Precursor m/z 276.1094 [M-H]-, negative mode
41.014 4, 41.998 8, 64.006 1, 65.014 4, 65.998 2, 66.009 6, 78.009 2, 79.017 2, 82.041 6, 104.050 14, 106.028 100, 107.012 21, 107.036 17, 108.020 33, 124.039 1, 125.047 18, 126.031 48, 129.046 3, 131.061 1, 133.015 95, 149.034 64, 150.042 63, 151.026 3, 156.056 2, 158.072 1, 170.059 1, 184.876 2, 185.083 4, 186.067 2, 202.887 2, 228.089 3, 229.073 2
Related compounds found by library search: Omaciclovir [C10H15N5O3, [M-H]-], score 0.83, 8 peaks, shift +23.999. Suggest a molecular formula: C12H15N5O3. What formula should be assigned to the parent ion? C12H14N5O3-. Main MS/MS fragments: 149.034 C5H3N5O-, 133.015 C5HN4O-, 106.028 C4H2N4-. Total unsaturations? 8. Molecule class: Nucleosides, nucleotides, and analogues / Nucleoside and nucleotide analogues. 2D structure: C=C1C(CO)C(O)CC1n1cnc2c(=O)nc(N)[nH]c21. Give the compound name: Entecavir. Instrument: Orbitrap ID-X. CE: 60% (normalized).
